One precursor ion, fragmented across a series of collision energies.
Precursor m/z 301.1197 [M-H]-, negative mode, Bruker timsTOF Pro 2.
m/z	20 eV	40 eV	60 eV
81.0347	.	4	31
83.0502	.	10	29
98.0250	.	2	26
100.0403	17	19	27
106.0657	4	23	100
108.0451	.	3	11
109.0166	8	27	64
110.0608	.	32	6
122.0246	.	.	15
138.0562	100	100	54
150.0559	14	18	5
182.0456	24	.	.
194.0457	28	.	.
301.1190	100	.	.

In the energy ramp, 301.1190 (C16H17N2O4-) starts as the base peak and 106.0657 (C7H8N-) ends as it.
Note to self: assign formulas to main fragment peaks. 194.0457 C9H8NO4-; 182.0456 C8H8NO4-; 150.0559 C8H8NO2-; 138.0562 C7H8NO2-; 122.0246 C6H4NO2-; 110.0608 C6H8NO-; 109.0166 C5H3NO2-; 108.0451 C6H6NO-
Which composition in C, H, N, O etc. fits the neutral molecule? C16H18N2O4
Compound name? 1-[1-(4-methylphenyl)-5-oxopyrrolidine-3-amido]cyclopropane-1-carboxylic acid
Write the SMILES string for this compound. c1(N2CC(C(=O)NC3(C(=O)O)CC3)CC2=O)ccc(C)cc1
